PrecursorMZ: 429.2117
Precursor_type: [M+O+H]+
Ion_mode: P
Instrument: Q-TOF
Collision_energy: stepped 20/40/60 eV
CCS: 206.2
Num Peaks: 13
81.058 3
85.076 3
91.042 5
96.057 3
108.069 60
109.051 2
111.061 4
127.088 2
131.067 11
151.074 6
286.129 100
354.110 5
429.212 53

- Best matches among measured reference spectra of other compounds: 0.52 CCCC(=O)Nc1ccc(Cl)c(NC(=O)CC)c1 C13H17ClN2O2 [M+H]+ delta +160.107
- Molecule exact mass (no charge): 412.2086
- Elemental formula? C20H27F3N4O2
- Main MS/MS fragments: 286.129 C14H17F3N2O+, 151.074 C7H10F3+, 131.067 C7H9F2+, 108.069 C6H8N2+
- Identify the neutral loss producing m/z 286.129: C6H11N2O2
- Which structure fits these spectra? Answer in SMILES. CC(=O)N1CCN(Cc2cccc(NC(=O)C3CCCC(C(F)(F)F)C3)n2)CC1
